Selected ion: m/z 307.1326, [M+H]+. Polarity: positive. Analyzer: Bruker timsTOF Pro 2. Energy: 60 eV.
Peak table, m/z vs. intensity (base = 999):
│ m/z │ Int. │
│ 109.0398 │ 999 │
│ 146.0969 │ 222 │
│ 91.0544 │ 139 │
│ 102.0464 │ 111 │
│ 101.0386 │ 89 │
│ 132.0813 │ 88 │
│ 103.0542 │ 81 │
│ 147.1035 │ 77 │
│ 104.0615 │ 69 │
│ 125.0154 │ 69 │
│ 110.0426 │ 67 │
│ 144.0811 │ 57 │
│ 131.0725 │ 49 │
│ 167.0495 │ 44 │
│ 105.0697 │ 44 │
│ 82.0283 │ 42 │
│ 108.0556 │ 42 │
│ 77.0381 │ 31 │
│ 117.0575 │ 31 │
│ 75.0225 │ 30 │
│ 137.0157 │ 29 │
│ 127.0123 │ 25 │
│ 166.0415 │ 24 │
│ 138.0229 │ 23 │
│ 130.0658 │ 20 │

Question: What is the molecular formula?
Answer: C15H19ClN4O
Question: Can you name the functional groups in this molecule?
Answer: amide; tertiary amine; benzene ring; pyrazole; aryl chloride
Question: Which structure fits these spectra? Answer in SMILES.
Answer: CN(C)CC(NC(=O)c1cnn(C)c1)c1ccc(Cl)cc1
